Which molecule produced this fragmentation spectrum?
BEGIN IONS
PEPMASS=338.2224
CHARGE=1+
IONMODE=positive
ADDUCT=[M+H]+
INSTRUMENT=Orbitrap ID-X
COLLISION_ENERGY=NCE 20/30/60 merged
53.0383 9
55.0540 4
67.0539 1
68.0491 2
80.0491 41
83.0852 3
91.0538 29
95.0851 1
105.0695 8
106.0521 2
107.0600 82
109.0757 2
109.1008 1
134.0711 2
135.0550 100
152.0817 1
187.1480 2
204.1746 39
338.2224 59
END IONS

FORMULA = C21H27N3O
GROUPS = amide; benzene ring; imidazole
SMILES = O=C(NCC1(Cc2ccccc2)CCCCC1)C1CC1c1c[nH]cn1
